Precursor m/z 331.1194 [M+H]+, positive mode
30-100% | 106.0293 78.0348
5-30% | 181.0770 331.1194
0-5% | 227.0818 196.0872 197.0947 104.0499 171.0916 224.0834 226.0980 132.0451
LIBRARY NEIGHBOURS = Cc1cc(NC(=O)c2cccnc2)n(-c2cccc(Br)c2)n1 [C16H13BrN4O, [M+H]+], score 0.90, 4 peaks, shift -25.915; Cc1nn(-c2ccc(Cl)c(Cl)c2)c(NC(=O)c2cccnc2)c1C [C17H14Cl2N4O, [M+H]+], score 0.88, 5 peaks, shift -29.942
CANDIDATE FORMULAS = C19H14N4O2 (+1.4 ppm), C18H19ClN2O2 (-4.2 ppm), C11H18F4N4OS (-4.9 ppm), C14H22F4S2 (+6.7 ppm), C12H19FN6S2 (+7.4 ppm); 68 CHNOPSFCl formulas within 10 ppm
FORMULA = C19H14N4O2
FRAGMENTS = 181.0770 C12H9N2+; 106.0293 C6H4NO+; 78.0348 C5H4N+
SMILES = c1cccc(-n2nc(-c3ccoc3)cc2NC(=O)c2cccnc2)c1
INSTRUMENT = Bruker timsTOF Pro 2
COLLISION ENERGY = 40 eV
CCS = 180.5
